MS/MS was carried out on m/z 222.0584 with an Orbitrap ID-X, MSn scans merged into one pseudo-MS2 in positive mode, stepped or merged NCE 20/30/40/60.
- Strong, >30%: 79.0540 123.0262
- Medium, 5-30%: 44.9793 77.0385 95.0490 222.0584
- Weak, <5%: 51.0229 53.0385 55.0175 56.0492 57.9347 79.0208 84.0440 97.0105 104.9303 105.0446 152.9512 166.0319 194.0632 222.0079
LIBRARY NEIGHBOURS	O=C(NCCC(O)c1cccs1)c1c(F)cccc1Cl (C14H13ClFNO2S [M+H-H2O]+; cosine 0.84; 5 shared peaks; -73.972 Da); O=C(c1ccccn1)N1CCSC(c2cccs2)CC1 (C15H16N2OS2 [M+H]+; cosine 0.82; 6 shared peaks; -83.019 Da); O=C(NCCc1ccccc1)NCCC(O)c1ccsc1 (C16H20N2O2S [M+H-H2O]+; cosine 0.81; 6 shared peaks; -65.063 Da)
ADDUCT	[M+H-H2O]+
CANDIDATE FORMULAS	C11H13NO3S (+0.3 ppm), C9H7F2N5O (-0.7 ppm), C9H15F2NS2 (+1.2 ppm), C8H14FNO4S (-4.5 ppm); 8 CHNOPSFCl formulas within 5 ppm
FORMULA	C11H13NO3S
PRECURSOR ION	C11H12NO2S+
FRAGMENTS	123.0262 C7H7S+; 95.0490 C6H7O+; 84.0440 C4H6NO+
RDBE	6
SMILES	O=C(O)CCC(=O)N1CCc2sccc2C1
